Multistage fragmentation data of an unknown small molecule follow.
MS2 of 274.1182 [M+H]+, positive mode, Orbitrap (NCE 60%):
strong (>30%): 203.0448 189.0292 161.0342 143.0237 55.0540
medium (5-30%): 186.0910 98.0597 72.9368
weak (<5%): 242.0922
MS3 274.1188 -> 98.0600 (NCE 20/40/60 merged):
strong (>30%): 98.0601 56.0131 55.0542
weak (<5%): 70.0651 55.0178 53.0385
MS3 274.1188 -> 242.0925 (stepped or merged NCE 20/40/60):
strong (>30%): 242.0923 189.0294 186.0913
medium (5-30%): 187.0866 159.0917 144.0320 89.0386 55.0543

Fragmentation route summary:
C14H16N3O3+ -(C9H8N2O2)-> C5H8NO+
C14H16N3O3+ -(CH4O)-> C13H12N3O2+
formula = C14H15N3O3
smiles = COC(=O)c1n[nH]c2ccc(C(=O)N3CCCC3)cc12
